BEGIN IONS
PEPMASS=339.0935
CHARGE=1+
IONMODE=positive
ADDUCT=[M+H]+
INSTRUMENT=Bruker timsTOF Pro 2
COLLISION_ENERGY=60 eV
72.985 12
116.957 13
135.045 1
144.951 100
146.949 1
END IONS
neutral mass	338.0856
precursor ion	C16H20ClN2O2S+
formula	C16H19ClN2O2S
groups	amide, methoxy, tertiary amine, benzene ring, thiophene, aryl chloride
smiles	COc1ccc(C(CNC(=O)c2ccc(Cl)s2)N(C)C)cc1
